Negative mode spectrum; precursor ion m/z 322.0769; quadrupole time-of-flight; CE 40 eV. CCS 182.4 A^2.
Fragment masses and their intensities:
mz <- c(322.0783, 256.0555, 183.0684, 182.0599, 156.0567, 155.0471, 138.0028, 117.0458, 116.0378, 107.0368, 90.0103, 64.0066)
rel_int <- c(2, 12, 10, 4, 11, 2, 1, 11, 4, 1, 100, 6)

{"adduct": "[M-H]-", "formula": "C16H13N5OS", "smiles": "N#Cc1cnn(-c2ccc(C(=O)NCc3ccsc3)cc2)c1N"}
